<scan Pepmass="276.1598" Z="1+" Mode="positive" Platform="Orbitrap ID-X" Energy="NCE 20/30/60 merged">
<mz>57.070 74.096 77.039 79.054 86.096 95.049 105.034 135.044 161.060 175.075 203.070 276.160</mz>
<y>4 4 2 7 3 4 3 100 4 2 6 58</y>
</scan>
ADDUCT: [M+H]+
FORMULA: C16H21NO3
SMILES: C(=CCCc1ccc2c(c1)OCO2)C(=O)NCC(C)C
NAME: 4,5-Dihydropiperlonguminine
